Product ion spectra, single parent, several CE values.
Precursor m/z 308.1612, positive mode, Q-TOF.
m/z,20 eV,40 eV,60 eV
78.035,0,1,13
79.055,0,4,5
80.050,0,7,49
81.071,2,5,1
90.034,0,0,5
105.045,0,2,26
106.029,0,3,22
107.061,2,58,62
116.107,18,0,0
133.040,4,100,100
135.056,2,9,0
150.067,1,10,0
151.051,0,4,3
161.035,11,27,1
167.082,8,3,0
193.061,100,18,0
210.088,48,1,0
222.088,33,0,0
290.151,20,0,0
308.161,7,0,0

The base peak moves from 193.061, C9H9N2O3+, at the lowest energy to 133.040, C7H5N2O+, at the highest.
Name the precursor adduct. [M+H]+
Annotate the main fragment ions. 290.151 C15H20N3O3+; 222.088 C10H12N3O3+; 210.088 C9H12N3O3+; 193.061 C9H9N2O3+; 161.035 C8H5N2O2+; 133.040 C7H5N2O+; 116.107 C6H14NO+; 107.061 C6H7N2+
Empirical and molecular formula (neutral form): C15H21N3O4
Molecular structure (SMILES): COC(=O)Cc1cccc(NC(=O)NCCC2(O)CCC2)n1
